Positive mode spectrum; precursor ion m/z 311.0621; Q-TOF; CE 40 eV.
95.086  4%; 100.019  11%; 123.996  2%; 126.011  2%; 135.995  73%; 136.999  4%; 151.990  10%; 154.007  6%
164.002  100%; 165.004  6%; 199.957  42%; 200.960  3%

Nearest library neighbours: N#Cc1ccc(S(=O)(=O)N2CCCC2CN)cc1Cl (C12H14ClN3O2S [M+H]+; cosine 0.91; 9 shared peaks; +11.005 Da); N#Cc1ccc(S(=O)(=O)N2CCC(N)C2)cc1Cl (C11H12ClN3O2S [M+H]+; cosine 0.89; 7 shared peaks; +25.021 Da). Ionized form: [M+H]+. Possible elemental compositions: C14H15ClN2O2S (+1.8 ppm), C20H7FN2O (+1.9 ppm), C11H14Cl2F2N4 (-4.9 ppm), C17H11FN2OS (-9.0 ppm); 83 CHNOPSFCl formulas within 10 ppm. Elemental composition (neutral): C14H15ClN2O2S. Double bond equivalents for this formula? 8. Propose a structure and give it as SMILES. CC1=C(C)CN(S(=O)(=O)c2ccc(C#N)cc2Cl)CC1.
